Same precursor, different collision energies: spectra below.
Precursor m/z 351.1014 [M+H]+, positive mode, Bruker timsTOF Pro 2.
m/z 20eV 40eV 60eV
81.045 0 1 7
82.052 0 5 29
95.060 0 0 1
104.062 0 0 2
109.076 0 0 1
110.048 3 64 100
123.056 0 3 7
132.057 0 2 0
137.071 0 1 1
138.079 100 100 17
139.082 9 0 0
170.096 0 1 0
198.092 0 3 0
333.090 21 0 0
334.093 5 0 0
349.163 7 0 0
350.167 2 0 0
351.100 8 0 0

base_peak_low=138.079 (C7H10N2O+); base_peak_high=110.048 (C5H6N2O+)
{"formula": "C16H18N2O5S", "smiles": "CCn1cccc(NS(=O)(=O)c2cc(C)c(C)c(C(=O)O)c2)c1=O"}
